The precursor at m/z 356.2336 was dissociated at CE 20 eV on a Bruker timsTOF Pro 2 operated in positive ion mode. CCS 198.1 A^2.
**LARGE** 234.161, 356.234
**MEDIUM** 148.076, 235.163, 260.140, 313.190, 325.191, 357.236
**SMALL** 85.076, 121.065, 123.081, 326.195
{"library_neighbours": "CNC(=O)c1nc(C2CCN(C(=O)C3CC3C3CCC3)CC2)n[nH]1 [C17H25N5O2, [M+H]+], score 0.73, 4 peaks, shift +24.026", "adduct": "[M+H]+", "candidate_formulas": "C13H31ClFN7O (+0.2 ppm), C21H29N3O2 (+1.0 ppm), C11H27F2N9O2 (+2.1 ppm), C20H34ClNO2 (-4.2 ppm), C19H28F3N3 (+7.9 ppm); 30 CHNOPSFCl formulas within 10 ppm", "formula": "C21H29N3O2", "precursor_ion": "C21H30N3O2+", "fragments": "325.191 C20H25N2O2+, 313.190 C19H25N2O2+, 260.140 C14H18N3O2+, 234.161 C13H20N3O+, 148.076 C9H10NO+", "groups": "amide; tertiary amine; benzene ring; piperazine", "smiles": "CNC(=O)c1ccc(CN2CCN(C(=O)CC3CCC4CC34)CC2)cc1"}
